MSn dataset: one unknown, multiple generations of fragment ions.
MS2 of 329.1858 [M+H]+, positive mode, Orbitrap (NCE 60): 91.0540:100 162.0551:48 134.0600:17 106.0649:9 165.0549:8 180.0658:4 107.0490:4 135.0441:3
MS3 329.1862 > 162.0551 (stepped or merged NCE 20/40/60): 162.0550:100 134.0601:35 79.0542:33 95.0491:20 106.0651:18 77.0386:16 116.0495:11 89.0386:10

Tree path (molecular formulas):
C19H25N2O3+ -(C10H17NO)-> C9H8NO2+
Composition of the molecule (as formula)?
C19H24N2O3
Compound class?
Benzoic acids and derivatives
What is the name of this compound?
labetalol
Any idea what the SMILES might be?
CC(CCc1ccccc1)NCC(O)c1ccc(O)c(C(N)=O)c1
